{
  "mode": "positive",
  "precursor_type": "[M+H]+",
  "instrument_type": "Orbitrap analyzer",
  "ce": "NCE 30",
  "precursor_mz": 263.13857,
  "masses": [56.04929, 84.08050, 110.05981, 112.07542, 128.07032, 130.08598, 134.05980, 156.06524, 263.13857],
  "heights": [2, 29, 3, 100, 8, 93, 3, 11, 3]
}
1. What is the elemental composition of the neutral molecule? C14H18N2O3
2. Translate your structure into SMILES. Cc1cccc(NC(=O)N2CCC(C(=O)O)CC2)c1
